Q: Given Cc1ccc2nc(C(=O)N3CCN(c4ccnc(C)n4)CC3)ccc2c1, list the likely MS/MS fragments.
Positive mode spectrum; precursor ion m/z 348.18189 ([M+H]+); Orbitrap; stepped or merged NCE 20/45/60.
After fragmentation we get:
# above 30% of base peak
348.18228 160.07558 142.06513
# 5-30%
239.11792 213.10240 209.10745 136.08690
# below 5%
188.07074 182.09647 181.08863 169.07605 115.05420 93.04466
